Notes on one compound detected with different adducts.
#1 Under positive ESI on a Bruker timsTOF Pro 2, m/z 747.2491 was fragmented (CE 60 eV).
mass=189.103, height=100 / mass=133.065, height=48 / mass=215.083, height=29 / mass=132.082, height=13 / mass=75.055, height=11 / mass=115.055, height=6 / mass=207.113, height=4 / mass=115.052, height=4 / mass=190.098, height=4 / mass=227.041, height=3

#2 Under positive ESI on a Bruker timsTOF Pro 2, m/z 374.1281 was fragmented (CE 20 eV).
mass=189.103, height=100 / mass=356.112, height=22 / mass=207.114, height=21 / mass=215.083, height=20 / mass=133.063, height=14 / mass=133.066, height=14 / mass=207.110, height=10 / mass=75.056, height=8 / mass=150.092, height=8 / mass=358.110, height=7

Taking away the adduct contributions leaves 373.1209 from 747.2491 as [2M+H]+, 373.1208 from 374.1281 as [M+H]+.
Q: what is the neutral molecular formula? C19H20ClN3O3
Write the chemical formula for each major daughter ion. from the [M+H]+ precursor, 189.103 C11H13N2O+; 150.092 C9H12NO+; 133.066 C9H9O+; 133.063 C9H9O+; 75.056 C2H7N2O+
Molecular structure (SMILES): O=C(CNC(=O)NCc1ccc(Cl)cc1)NC1c2ccccc2CC1O
